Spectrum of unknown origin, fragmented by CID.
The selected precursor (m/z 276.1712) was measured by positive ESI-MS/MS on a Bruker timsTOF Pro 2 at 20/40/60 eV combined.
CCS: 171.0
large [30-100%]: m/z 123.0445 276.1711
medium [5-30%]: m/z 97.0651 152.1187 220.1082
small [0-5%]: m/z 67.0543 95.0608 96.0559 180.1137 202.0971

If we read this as [M+H]+, the neutral should be 276.1712 - 1.0073 = 275.1639 Da.
Taking C15H21N3O2 from the 8 candidates at 10 ppm (+2.0 ppm error, RDBE 7).
Product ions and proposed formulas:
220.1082 C11H14N3O2+, loss of butene (C4H8)
152.1187 C8H14N3+, loss of C7H8O2
123.0445 C7H7O2+, loss of C8H15N3
97.0651 C6H9O+, loss of C9H13N3O
Parts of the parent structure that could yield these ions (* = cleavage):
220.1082 *n1ncc(NC(=O)c2c(C)coc2C)c1C
152.1187 *Nc1cnn(CCCC)c1C
123.0445 *C(=O)c1c(C)coc1C
97.0651 *c1c(C)coc1C
Formula C15H21N3O2 - structure CCCCn1ncc(NC(=O)c2c(C)coc2C)c1C.
